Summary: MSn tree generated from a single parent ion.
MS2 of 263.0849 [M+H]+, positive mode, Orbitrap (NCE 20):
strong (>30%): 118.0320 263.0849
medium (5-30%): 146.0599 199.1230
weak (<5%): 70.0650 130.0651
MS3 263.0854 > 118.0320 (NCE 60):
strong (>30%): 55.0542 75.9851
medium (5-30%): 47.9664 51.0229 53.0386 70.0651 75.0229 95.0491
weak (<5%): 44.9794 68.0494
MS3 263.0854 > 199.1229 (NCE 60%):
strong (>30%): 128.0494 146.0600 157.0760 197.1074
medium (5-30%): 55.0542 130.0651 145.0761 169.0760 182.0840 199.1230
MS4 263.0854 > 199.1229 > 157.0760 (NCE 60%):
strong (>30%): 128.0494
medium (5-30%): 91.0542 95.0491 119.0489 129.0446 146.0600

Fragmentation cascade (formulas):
C13H15N2O2S+ -(C9H7NO)-> C4H8NOS+
- Neutral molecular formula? C13H14N2O2S
- Connectivity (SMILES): c1cc2ccccc2nc1S(=O)(=O)N1CCCC1
